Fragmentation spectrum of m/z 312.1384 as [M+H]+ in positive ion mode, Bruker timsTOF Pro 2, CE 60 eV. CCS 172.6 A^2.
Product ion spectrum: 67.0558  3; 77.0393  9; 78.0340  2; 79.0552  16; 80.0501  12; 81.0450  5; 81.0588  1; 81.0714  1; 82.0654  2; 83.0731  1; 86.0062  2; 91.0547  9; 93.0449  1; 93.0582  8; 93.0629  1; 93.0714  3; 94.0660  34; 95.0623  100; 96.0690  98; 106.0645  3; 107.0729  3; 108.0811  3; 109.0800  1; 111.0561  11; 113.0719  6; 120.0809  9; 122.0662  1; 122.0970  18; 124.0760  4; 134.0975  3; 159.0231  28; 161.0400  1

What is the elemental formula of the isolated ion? C14H22N3O3S+. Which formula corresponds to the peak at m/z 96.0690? C5H8N2+. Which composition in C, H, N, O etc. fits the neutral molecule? C14H21N3O3S. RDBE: 6. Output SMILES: Cc1c(S(=O)(=O)N2CC3(CCC3)C3COCC32)cnn1C.
